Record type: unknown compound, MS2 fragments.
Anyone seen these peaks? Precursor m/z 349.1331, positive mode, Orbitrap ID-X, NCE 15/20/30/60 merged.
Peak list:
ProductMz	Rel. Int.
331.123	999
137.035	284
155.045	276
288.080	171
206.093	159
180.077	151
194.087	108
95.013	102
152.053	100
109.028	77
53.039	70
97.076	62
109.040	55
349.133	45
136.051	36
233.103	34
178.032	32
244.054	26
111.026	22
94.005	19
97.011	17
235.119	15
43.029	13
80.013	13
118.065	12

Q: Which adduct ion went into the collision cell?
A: [M+H]+
Q: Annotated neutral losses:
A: H2O (water) to 331.123
Q: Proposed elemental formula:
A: C16H20N4O3S
Q: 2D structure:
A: Cn1nc(C(=O)N2CCN(CC(O)c3cccs3)CC2)ccc1=O
